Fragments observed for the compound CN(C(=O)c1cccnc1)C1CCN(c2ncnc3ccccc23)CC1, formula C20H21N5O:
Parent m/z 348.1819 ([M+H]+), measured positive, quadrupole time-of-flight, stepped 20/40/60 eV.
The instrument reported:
78.035 = 5.9
106.029 = 14.4
129.045 = 13.7
131.061 = 5.1
157.065 = 4.4
158.072 = 83.4
184.087 = 7.7
203.119 = 3.2
212.119 = 20.2
348.183 = 100.0
CCS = 186.0
